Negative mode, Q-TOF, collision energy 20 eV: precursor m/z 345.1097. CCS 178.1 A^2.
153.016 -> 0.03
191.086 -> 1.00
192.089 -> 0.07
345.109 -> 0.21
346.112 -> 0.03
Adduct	[M-H]-
Neutral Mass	346.1163
Formula	C15H20F2N2O3S
Name	N-({1-[2-(2,6-difluorophenyl)acetyl]piperidin-3-yl}methyl)methanesulfonamide
Smiles	CS(=O)(=O)NCC1CCCN(C(=O)Cc2c(F)cccc2F)C1
